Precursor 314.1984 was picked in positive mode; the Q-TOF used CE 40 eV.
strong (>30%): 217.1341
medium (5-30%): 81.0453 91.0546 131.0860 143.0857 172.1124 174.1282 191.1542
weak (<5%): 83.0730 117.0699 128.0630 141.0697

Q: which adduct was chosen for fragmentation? [M+H]+. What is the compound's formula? C17H23N5O. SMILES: CN1CC(CNC(=O)NCc2cc[nH]n2)C(c2ccccc2)C1. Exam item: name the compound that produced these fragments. rac-3-{[(3R,4R)-1-methyl-4-phenylpyrrolidin-3-yl]methyl}-1-[(1H-pyrazol-3-yl)methyl]urea.
